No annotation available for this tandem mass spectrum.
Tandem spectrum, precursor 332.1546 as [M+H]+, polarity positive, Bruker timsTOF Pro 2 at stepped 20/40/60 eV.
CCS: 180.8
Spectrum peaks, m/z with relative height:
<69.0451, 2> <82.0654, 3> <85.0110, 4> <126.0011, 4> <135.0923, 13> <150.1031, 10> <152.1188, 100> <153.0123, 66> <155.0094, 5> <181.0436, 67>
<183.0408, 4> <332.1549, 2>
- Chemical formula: C16H21N5OS
- Give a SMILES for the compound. O=C(Nc1nc(C2CCC2)cs1)N1CCC(c2ncc[nH]2)CC1
